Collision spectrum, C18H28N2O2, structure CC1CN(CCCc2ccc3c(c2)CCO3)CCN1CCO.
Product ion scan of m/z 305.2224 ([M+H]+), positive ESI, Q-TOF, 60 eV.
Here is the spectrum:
mass,RA (%)
70.0662,7
77.0393,13
79.0549,13
88.0764,8
91.0549,5
103.0547,12
105.0704,27
111.0922,6
115.0550,4
120.0576,4
133.0653,100
141.1028,5
